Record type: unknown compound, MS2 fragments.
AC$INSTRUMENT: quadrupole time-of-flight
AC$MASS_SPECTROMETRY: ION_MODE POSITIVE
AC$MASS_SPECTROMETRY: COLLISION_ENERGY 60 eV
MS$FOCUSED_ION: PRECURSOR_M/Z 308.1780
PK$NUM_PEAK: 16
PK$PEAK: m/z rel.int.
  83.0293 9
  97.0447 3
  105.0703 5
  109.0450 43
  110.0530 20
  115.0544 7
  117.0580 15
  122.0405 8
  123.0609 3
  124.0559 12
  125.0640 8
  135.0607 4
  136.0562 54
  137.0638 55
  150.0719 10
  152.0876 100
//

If [M+H]+ is correct, the neutral compound is 308.1780 - 1.0073 = 307.1707 Da.
formula_candidates=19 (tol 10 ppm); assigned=C16H22FN3O2; error=+3.6 ppm; rdbe=7
Working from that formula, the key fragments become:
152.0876 C9H11FN+, loss of C7H12N2O2
150.0719 C9H9FN+, loss of C7H14N2O2
137.0638 C8H8FN+, loss of C8H15N2O2
136.0562 C8H7FN+, loss of C8H16N2O2
125.0640 C7H8FN+, loss of C9H15N2O2
124.0559 C7H7FN+, loss of C9H16N2O2
122.0405 C7H5FN+, loss of C9H18N2O2
110.0530 C7H7F+, loss of C9H16N3O2
109.0450 C7H6F+, loss of C9H17N3O2; fluorobenzyl
Cleavage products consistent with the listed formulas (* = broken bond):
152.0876 *C(C)Nc1ccc(F)c(C)c1
150.0719 *C(C)Nc1ccc(F)c(C)c1
125.0640 *Nc1ccc(F)c(C)c1
124.0559 *Nc1ccc(F)c(C)c1
Conclusion: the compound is Cc1cc(NC(C)C(=O)N(C)CC(=O)NC2CC2)ccc1F, formula C16H22FN3O2.
